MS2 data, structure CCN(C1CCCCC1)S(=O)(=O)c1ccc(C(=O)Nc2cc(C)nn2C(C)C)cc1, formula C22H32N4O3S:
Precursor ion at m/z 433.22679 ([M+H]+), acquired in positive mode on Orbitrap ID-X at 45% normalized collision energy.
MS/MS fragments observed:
dominant (30-100%): 291.09091 [C13H15N4O2S+]	309.10153 [C13H17N4O3S+]
intermediate (5-30%): 55.05386 [C4H7+]	83.08501 [C6H11+]	105.03294 [C7H5O+]	184.08643 [C11H10N3+]	200.08124 [C11H10N3O+]	212.03723 [C9H10NO3S+]	373.16919 [C19H25N4O2S+]
minor (0-5%): 99.05475	201.08916 [C11H11N3O+]	294.11530 [C15H20NO3S+]
